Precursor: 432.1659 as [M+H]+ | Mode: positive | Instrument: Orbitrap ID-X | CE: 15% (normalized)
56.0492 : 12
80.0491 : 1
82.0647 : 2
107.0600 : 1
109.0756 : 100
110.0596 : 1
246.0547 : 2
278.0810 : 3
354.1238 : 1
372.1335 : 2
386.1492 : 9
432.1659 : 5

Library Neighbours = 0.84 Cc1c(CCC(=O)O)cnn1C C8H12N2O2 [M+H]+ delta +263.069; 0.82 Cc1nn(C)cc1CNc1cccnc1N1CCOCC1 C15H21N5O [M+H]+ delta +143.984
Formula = C23H21N5O4
Fragments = 278.0810 C17H12NO3+, 56.0492 C3H6N+
Rdbe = 16
Smiles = O=C(OC)c1cccc(C#Cc2cccc(NC(=O)N3CCn4nnc(CO)c4C3)c2)c1
